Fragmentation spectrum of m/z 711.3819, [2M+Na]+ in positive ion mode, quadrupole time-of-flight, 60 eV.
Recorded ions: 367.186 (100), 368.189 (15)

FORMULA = C17H24N6O2
